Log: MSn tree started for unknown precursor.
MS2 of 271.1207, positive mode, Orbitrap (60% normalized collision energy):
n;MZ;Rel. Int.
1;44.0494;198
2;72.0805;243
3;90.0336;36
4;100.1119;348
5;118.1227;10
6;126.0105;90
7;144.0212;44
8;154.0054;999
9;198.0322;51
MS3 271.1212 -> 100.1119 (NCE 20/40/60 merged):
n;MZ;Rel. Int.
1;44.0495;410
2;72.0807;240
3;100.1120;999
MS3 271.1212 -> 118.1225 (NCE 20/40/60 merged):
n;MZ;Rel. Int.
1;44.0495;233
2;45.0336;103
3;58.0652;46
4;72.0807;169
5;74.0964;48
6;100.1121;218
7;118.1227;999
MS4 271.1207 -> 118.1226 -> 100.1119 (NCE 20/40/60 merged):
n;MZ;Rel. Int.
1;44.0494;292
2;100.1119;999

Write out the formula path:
C13H20ClN2O2+ -(C7H6ClNO2)-> C6H14N+
C13H20ClN2O2+ -(C7H4ClNO)-> C6H16NO+ -(H2O)-> C6H14N+
Ionization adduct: [M+H]+
Write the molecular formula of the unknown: C13H19ClN2O2
Predicted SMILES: CCN(CC)CCOC(=O)c1ccc(N)cc1Cl
Which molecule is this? Chloroprocaine
